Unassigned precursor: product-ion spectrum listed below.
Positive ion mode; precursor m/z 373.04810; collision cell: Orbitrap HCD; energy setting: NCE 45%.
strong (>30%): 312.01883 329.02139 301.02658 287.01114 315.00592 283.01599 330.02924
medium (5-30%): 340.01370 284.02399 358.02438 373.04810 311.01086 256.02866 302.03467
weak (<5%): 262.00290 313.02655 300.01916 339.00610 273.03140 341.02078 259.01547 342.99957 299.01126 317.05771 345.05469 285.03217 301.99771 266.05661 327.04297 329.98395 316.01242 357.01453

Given [M+H]+, one obtains M = 373.04810 - 1.0073 = 372.0408 Da.
98 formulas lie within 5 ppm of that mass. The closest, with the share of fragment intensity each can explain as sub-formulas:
C11H13N6O5PS +0.7 ppm, 98%
C10H6F6N6O3 +0.7 ppm, 97%
C12H12F4N2O5S +1.4 ppm, 97%
C19H13ClO6 +2.0 ppm, 97%
Candidate C19H13ClO6 preferred (+2.0 ppm, RDBE 13); candidates such as C11H13N6O5PS achieve the same coverage only with more heteroatom kinds.
Going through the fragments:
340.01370 C18H9ClO5+, loss of CH5O
330.02924 C17H11ClO5+, loss of C2H3O
329.02139 C17H10ClO5+, loss of C2H4O
315.00592 C16H8ClO5+, loss of C3H6O
312.01883 C17H9ClO4+, loss of C2H5O2
301.02658 C16H10ClO4+, loss of C3H4O2
287.01114 C15H8ClO4+, loss of C4H6O2
284.02399 C16H9ClO3+, loss of C3H5O3
283.01599 C16H8ClO3+, loss of C3H6O3
Fragment-to-structure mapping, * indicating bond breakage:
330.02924 *C1Oc2cc3oc4ccc(Cl)c(OC)c4c(=O)c3c(OC)c2C1*
329.02139 *C1Oc2cc3oc4ccc(Cl)c(OC)c4c(=O)c3c(OC)c2C1*
312.01883 *c1c(Cl)ccc2oc3cc4c(c(*)c3c(=O)c12)C1C=COC1O4
287.01114 *c1cc2oc3ccc(Cl)c(OC)c3c(=O)c2c(OC)c1*
Into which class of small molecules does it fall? Benzopyrans / 1-benzopyrans
The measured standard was Austocystin A (C19H13ClO6), SMILES COc1c(Cl)ccc2oc3cc4c(c(OC)c3c(=O)c12)C1C=COC1O4.
